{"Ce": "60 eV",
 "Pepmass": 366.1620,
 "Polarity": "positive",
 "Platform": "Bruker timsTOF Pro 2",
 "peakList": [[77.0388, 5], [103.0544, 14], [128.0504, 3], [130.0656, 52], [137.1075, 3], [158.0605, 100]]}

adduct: [M+H]+
formula: C21H20FN3O2
smiles: C1CN(Cc2ccc(F)cc2)C(=O)C1NC(=O)c1c(C)[nH]c2ccccc12
